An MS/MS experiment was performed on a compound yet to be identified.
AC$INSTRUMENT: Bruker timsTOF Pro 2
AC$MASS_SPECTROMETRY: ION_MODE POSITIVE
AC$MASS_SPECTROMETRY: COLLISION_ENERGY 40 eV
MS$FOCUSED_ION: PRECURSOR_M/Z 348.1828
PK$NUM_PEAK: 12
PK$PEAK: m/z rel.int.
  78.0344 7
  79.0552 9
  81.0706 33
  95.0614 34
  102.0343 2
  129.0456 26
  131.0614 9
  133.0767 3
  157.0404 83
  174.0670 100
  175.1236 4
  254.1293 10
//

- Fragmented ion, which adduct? [M+H]+
- What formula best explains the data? C20H21N5O
- Library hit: N-[(1r,4r)-4-[(pyridin-2-yl)amino]cyclohexyl]-1,7-naphthyridine-3-carboxamide
- Structure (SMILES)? O=C(NC1CCC(Nc2ccccn2)CC1)c1cnc2cnccc2c1
